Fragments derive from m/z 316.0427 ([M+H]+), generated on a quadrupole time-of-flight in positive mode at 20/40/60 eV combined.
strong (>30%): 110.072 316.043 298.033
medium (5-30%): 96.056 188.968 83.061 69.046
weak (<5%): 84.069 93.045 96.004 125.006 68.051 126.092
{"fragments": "298.033 C11H12N3O3S2+, 110.072 C5H8N3+, 96.056 C4H6N3+", "neutral_losses": "H2O (water) to 298.033", "formula": "C11H13N3O4S2", "smiles": "Cc1sc(C(=O)O)cc1S(=O)(=O)N(C)c1cnn(C)c1"}
